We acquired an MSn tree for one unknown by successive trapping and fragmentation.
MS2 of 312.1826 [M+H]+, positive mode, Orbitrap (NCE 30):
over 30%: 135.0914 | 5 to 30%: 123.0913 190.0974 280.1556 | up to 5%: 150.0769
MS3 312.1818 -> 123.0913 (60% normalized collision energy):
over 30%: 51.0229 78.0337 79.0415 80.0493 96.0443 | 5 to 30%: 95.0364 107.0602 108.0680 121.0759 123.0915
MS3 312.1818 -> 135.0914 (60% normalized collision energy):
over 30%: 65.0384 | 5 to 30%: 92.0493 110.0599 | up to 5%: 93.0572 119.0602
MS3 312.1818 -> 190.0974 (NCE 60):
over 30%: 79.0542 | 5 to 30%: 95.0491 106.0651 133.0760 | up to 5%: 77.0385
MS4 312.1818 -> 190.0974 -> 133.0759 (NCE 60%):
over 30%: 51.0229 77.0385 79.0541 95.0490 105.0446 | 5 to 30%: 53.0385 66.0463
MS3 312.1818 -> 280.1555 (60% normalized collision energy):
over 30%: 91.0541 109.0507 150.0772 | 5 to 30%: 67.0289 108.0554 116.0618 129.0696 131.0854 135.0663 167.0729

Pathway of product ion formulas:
C17H22N5O+ -(C10H11N3O)-> C7H11N2+
C17H22N5O+ -(C9H11N3O)-> C8H11N2+
C17H22N5O+ -(C7H10N2)-> C10H12N3O+ -(C2H3NO)-> C8H9N2+
C17H22N5O+ -(CH4O)-> C16H18N5+
1. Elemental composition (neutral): C17H21N5O
2. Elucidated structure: CN(C)c1ncccc1CNC(=O)c1ncnc2c1CCCC2
